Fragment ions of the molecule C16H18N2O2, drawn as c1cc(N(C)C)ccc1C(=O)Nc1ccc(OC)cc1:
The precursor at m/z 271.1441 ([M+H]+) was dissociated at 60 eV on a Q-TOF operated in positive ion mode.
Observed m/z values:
77.039 <100%> C6H5+;
79.055 <39%> C6H7+;
91.055 <43%> C7H7+;
104.050 <37%> C7H6N+;
105.058 <58%> C7H7N+;
120.081 <26%> C8H10N+;
134.061 <15%> C8H8NO+;
148.076 <40%> C9H10NO+
Collision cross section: 165.1
